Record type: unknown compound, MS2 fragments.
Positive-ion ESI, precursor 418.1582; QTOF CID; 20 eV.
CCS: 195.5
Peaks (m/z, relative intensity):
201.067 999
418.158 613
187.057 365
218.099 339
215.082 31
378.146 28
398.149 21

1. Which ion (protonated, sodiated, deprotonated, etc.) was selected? [M+H]+
2. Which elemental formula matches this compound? C21H21F2N3O4
3. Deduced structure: O(C)c1cc(CN(C)C(=O)CCc2nc3ccccc3c(=O)[nH]2)ccc1OC(F)F
